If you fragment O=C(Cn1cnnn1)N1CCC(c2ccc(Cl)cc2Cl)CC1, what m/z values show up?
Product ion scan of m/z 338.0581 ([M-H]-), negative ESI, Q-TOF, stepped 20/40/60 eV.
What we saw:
tall [above 30% of base peak]	228.035 [C11H12Cl2N-]; 338.059 [C14H14Cl2N5O-]
medium [5-30%]	192.057; 310.055
short [below 5%]	144.961 [C6H3Cl2-]; 283.041; 295.040
